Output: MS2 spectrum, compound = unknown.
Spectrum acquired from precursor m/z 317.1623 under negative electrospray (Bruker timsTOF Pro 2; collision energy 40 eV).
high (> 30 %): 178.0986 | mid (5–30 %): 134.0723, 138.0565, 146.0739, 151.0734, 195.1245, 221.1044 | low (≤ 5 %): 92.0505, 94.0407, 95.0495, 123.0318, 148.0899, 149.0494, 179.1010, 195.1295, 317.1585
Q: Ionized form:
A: [M-H]-
Q: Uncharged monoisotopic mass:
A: 318.1692
Q: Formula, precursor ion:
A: C16H21N4O3-
Q: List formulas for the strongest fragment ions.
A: 221.1044 C10H13N4O2-, 195.1245 C9H15N4O-, 178.0986 C9H12N3O-, 148.0899 C8H10N3-, 146.0739 C8H8N3-, 138.0565 C7H8NO2-, 134.0723 C7H8N3-, 95.0495 C6H7O-
Q: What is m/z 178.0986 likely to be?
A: C9H12N3O-
Q: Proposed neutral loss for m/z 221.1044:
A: C6H8O
Q: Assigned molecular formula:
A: C16H22N4O3
Q: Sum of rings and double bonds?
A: 8
Q: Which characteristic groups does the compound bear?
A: amide; methoxy; piperidine; furan
Q: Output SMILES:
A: COCc1n[nH]c(C2CCCCN2C(=O)c2c(C)coc2C)n1
